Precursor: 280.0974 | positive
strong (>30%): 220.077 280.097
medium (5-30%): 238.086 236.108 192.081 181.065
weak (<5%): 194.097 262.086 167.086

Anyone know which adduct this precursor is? [M+H]+. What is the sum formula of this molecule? C17H13NO3. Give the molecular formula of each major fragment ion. 238.086 C15H12NO2+; 236.108 C16H14NO+; 220.077 C15H10NO+; 194.097 C14H12N+; 192.081 C14H10N+. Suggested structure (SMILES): Cc1onc(-c2ccc(-c3ccccc3)cc2)c1C(=O)O. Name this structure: 3-{[1,1'-biphenyl]-4-yl}-5-methyl-1,2-oxazole-4-carboxylic acid. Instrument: Bruker timsTOF Pro 2. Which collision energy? 20 eV. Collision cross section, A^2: 167.5.
